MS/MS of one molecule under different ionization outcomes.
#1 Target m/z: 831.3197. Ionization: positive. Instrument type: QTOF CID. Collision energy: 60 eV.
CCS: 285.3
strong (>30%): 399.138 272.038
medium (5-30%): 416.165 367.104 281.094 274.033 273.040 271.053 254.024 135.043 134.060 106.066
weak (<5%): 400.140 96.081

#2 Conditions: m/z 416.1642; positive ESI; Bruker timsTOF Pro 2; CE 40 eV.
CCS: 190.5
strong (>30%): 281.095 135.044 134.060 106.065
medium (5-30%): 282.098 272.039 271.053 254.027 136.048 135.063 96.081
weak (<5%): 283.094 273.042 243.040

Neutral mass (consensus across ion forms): 415.1562 from 831.3197 as [2M+H]+, 415.1569 from 416.1642 as [M+H]+
FORMULA	C21H25N3O4S
FRAGMENTS	from the [M+H]+ precursor, 281.095 C13H17N2O3S+; 254.027 C14H8NO2S+; 135.044 C8H7O2+; 134.060 C8H8NO+; 106.065 C7H8N+
SMILES	COCC1(CO)CCN(C(=O)c2cccnc2SCc2ccc(C(N)=O)cc2)C1
